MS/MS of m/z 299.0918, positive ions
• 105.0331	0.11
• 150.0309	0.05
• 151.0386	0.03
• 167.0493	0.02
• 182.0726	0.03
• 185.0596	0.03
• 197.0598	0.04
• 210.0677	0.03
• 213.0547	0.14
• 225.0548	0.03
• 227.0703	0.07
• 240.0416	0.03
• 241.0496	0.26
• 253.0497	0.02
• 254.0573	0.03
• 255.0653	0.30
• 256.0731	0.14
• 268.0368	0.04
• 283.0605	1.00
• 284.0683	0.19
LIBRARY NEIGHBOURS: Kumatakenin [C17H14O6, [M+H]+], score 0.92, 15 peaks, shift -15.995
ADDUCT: [M+H]+
NEUTRAL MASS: 298.0841
FORMULA: C17H14O5
NEUTRAL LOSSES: CH3 (a methyl radical) to 284.0683
NAME: 5-Hydroxy-3,7-dimethoxyflavone
SMILES: COc1cc(O)c2c(=O)c(OC)c(-c3ccccc3)oc2c1
INSTRUMENT: Orbitrap ID-X
COLLISION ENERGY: NCE 60
